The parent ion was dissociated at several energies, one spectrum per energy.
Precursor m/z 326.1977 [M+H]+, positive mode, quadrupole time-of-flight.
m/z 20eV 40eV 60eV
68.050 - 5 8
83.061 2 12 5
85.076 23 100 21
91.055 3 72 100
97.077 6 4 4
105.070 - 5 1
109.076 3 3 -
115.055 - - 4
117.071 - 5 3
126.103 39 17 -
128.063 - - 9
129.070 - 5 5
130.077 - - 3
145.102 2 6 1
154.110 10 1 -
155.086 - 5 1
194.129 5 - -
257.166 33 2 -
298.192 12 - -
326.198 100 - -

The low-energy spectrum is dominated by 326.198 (C18H24N5O+), the high-energy spectrum by 91.055 (C7H7+).
Q: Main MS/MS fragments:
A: 257.166 C16H21N2O+, 154.110 C6H12N5+, 91.055 C7H7+, 85.076 C4H9N2+, 83.061 C4H7N2+
Q: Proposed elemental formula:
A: C18H23N5O
Q: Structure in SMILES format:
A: NC1CN(C(=O)CC2CC(c3ccccc3)C2)CC1n1ccnn1
